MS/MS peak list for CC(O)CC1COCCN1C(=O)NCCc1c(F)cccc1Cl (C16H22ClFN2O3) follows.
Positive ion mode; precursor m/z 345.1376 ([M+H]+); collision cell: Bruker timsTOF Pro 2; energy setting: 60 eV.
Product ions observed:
#m/z	int %	Ion
68.0499	3	C4H6N+
72.0450	2	C3H6NO+
86.0604	100	C4H8NO+
98.0972	5	C6H12N+
101.0394	7
102.0458	4	C8H6+
104.0715	4
121.0451	4	C8H6F+
128.1084	4	C7H14NO+
137.0158	4
157.0221	6	C8H7ClF+
Collision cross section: 173.4
